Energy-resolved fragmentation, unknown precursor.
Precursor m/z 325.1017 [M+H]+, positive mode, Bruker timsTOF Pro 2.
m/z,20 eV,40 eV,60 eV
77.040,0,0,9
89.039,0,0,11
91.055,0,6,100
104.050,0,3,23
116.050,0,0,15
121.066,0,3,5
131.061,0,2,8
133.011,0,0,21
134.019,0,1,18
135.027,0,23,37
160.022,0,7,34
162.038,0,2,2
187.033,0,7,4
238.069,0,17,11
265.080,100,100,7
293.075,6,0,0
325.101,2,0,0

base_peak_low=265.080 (C16H13N2S+); base_peak_high=91.055 (C7H7+)
Question: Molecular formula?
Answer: C18H16N2O2S
Question: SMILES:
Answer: COC(C(=O)Nc1nc(-c2ccccc2)cs1)c1ccccc1
